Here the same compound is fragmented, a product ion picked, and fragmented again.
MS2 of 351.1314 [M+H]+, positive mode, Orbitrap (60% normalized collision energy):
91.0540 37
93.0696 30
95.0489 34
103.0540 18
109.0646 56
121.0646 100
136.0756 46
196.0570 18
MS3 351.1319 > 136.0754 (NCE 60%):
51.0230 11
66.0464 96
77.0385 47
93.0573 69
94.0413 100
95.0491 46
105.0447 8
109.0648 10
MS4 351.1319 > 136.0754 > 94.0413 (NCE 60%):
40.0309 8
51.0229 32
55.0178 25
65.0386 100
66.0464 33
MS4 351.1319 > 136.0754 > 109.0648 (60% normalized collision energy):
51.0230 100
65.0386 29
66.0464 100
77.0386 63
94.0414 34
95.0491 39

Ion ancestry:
C18H18F3N2O2+ -(C10H8F3NO)-> C8H10NO+ -(C2H4N)-> C6H6O+
C18H18F3N2O2+ -(C10H8F3NO)-> C8H10NO+ -(CHN)-> C7H9O+
From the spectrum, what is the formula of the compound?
C18H17F3N2O2
Putative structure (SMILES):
COc1cccc(C=NN(C(=O)C(F)(F)F)c2ccc(C)cc2C)c1
